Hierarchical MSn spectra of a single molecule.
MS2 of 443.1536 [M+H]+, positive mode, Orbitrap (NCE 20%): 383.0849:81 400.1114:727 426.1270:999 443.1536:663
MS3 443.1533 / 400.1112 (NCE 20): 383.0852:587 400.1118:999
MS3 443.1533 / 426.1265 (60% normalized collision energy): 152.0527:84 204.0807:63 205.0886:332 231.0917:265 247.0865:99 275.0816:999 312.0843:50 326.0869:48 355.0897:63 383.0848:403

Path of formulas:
C25H23N4O2S+, minus C2H5N gives C23H18N3O2S+
C25H23N4O2S+, minus H3N gives C25H20N3O2S+
Formula	C25H22N4O2S
Smiles	CN1CCc2c(sc(NC(=O)c3cc(-c4ccccc4)nc4ccccc34)c2C(N)=O)C1
